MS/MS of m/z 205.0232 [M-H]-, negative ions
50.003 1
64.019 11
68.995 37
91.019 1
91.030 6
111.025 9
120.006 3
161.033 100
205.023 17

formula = C7H5F3N2O2
neutral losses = CO2 (carbon dioxide) to 161.033
name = 6-methyl-2-(trifluoromethyl)pyrimidine-4-carboxylic acid
smiles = Cc1cc(C(=O)O)nc(C(F)(F)F)n1
instrument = Orbitrap ID-X
collision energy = merged NCE 15/20/60
